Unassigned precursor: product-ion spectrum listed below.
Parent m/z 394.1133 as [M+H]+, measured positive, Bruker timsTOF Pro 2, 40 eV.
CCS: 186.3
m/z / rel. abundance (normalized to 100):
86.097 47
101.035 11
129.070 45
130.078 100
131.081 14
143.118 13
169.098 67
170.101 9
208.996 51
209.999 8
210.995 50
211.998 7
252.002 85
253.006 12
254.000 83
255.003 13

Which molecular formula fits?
C18H24BrN3O2
Candidate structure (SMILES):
c1(C2CCCN2C(=O)NCC(=O)N2CCCCC2)ccc(Br)cc1
